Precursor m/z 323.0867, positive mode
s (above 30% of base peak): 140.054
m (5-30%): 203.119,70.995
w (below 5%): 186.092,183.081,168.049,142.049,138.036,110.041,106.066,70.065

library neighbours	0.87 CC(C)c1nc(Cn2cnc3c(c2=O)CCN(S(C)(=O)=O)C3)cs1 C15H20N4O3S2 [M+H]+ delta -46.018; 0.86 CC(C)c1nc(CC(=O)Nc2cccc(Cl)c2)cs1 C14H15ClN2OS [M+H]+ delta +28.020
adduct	[M+H]+
formula	C15H15FN2O3S
fragments	138.036 C7H5FNO+
smiles	C(=O)(Cc1csc(C(C)C)n1)Nc1ccc(F)c(C(=O)O)c1
instrument	Bruker timsTOF Pro 2
collision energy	40 eV
ccs	176.7
